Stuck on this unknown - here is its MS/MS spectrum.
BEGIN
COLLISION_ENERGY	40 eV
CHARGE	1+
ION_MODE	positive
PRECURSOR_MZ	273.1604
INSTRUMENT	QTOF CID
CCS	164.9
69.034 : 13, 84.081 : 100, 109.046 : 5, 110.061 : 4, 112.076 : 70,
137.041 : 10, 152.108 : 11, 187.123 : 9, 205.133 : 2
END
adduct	[M+H]+
formula	C16H20N2O2
smiles	C1CC(C(=O)Nc2ccccc2)CCN1C(=O)C1CC1
